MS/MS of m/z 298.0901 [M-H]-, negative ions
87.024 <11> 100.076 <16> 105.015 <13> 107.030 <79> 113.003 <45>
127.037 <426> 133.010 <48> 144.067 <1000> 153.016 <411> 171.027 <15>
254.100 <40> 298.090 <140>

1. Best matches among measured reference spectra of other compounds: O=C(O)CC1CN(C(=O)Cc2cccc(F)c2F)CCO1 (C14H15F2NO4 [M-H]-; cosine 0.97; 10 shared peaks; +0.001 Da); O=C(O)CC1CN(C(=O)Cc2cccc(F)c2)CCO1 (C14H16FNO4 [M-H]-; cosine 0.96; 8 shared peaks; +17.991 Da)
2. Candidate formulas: C14H15F2NO4 (+1.5 ppm), C17H17NO2S (-2.1 ppm), C10H14FN7OS (+3.1 ppm); 39 CHNOPSFCl formulas within 10 ppm
3. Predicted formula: C14H15F2NO4
4. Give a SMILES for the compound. O=C(O)CC1CN(C(=O)Cc2cc(F)ccc2F)CCO1
5. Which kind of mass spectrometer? Bruker timsTOF Pro 2
6. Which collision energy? 20/40/60 eV combined
7. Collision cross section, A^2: 167.5
